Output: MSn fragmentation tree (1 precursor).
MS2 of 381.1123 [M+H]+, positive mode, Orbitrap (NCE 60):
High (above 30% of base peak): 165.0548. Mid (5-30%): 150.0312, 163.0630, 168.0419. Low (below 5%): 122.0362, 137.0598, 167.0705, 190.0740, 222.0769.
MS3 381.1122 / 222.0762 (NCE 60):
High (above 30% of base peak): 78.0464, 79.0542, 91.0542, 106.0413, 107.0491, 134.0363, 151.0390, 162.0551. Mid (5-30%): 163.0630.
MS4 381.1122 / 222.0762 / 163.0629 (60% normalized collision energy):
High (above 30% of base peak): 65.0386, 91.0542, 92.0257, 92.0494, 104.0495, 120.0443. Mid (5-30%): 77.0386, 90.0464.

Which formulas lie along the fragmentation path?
C17H21N2O6S+, minus C6H9NO2S gives C11H12NO4+, minus C2H3O2 gives C9H9NO2+
What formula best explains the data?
C17H20N2O6S
Class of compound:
Organic acids and derivatives > Carboxylic acids and derivatives > Amino acids, peptides, and analogues
What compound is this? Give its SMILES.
COc1cccc(OC)c1C(=O)NC1C(=O)N2C1SC(C)(C)C2C(=O)O
State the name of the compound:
methicillin
